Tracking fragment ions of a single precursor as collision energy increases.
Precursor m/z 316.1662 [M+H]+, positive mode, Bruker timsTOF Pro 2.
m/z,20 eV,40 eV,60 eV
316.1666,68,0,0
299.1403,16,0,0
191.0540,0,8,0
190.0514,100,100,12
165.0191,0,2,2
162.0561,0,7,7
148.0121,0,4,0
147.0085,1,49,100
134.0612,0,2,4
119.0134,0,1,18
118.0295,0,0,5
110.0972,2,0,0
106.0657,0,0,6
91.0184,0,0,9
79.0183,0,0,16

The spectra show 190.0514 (C10H8NO3+) as the strongest signal at low energy, with 147.0085 (C8H3O3+) taking its place at high energy.
- Which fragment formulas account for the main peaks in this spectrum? 299.1403 C17H19N2O3+; 190.0514 C10H8NO3+; 147.0085 C8H3O3+; 119.0134 C7H3O2+
- Based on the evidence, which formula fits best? C17H21N3O3
- Report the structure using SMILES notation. NC1CN(C(=O)c2ccc3c(c2)C(=O)NCCO3)CC12CCC2
